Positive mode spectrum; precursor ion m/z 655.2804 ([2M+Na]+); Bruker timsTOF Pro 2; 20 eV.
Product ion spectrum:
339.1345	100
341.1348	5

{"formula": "C14H24N2O4S"}
